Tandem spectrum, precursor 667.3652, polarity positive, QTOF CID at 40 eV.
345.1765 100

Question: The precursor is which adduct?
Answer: [2M+Na]+
Question: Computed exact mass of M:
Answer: 322.1868
Question: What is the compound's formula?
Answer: C15H25F3N2O2
